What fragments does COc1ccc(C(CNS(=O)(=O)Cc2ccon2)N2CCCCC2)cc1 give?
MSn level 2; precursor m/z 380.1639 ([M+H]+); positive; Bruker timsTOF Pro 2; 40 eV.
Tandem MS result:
strong (>30%): 149.0843 [C9H11NO+]
medium (5-30%): 86.0970 [C5H12N+] 134.0604 [C8H8NO+]
weak (<5%): 121.0653 [C8H9O+] 186.0918 [C12H12NO+] 214.0885 231.1131
